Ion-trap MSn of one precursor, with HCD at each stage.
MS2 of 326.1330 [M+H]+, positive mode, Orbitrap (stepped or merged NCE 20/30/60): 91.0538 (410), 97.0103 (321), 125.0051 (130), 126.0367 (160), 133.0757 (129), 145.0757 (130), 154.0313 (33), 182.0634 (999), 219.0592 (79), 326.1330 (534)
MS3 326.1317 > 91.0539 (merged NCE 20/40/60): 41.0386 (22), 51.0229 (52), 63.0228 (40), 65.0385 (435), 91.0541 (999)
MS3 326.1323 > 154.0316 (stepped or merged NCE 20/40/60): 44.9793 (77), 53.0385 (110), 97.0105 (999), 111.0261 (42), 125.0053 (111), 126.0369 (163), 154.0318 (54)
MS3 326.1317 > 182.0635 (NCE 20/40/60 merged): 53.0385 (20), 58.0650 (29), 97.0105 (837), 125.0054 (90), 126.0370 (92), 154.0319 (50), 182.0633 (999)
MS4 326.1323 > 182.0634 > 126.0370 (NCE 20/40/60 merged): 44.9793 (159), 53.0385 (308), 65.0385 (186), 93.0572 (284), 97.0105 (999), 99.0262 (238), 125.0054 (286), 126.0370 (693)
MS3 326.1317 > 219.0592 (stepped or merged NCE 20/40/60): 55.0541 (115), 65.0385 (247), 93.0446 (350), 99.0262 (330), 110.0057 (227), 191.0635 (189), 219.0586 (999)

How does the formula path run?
C18H20N3OS+ -(C11H12N2)-> C7H8NOS+
C18H20N3OS+ -(C9H8N2)-> C9H12NOS+ -(C3H4O)-> C6H8NS+
1. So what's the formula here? C18H19N3OS
2. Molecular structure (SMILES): O=C(Cc1cccs1)NCCCn1ccnc1-c1ccccc1
